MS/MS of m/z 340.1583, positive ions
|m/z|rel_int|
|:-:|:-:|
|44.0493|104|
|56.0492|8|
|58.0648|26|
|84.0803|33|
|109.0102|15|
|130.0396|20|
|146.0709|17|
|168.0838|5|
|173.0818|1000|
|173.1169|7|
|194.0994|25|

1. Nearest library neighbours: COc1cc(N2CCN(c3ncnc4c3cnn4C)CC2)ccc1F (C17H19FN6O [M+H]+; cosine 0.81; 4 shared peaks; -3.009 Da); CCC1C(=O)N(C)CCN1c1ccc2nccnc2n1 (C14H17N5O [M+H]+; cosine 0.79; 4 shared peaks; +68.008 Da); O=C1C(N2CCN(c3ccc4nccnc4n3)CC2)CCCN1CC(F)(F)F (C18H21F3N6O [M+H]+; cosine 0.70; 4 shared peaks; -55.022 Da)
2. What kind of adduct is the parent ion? [M+H]+
3. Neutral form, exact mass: 339.1518
4. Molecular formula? C18H21N5S
5. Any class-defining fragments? 84.0803 = tetrahydropyridinium (piperidine type)
6. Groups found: tertiary amine; pyridine; piperidine; thiophene; pyrimidine
7. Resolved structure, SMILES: c1csc(C2CCN(CCNc3ncnc4cnccc34)CC2)c1
8. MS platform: Orbitrap ID-X
9. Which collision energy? NCE 60%
